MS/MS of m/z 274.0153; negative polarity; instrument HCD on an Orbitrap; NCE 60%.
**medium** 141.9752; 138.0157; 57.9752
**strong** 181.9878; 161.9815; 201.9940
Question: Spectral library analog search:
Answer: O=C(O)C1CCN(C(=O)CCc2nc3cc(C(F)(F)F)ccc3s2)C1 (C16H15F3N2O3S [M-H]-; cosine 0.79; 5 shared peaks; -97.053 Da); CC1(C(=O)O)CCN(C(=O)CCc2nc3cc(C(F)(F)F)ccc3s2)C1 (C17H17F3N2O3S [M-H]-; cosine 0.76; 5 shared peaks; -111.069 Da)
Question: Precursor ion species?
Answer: [M-H]-
Question: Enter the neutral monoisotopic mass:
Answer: 275.0228
Question: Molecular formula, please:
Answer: C11H8F3NO2S
Question: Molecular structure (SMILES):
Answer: O=C(O)CCc1nc2cc(C(F)(F)F)ccc2s1
